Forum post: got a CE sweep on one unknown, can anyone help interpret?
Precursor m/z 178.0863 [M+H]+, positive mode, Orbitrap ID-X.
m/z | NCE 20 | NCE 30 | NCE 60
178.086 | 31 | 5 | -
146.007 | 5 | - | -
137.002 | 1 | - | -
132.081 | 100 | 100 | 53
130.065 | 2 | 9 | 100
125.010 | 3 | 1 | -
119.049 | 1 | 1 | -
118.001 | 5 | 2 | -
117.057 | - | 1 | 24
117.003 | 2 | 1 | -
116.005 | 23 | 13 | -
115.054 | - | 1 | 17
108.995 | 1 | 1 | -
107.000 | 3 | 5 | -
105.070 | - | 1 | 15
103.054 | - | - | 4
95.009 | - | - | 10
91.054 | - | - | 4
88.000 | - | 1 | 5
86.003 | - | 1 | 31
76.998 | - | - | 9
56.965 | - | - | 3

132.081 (C9H10N+) rules the low-energy spectrum, and 130.065 (C9H8N+) rules the high-energy one.
Question: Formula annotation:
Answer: C10H11NO2
Question: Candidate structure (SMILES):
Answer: C1NC(C(=O)O)Cc2ccccc21
